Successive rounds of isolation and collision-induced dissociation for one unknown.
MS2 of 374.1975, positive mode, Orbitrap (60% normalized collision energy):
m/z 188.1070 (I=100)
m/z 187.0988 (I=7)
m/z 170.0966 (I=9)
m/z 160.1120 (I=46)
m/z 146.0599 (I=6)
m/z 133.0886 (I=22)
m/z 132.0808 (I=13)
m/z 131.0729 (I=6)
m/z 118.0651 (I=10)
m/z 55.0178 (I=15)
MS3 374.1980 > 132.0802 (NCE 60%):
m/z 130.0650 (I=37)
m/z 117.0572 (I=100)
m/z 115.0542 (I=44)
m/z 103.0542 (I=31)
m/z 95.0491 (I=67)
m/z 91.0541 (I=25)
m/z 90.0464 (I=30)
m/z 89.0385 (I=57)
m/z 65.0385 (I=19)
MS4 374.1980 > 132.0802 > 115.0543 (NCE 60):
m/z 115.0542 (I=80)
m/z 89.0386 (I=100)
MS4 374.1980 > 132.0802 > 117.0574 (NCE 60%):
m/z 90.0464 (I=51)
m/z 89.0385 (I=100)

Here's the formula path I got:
C22H24N5O+ -(C13H14N4O)-> C9H10N+ -(H3N)-> C9H7+
C22H24N5O+ -(C13H14N4O)-> C9H10N+ -(CH3)-> C8H7N+
Ion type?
[M+H]+
Provide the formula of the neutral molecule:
C22H23N5O
Give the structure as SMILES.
Cc1nc(NCc2cccc(N3CCCCC3=O)c2)cc(-c2ccccn2)n1
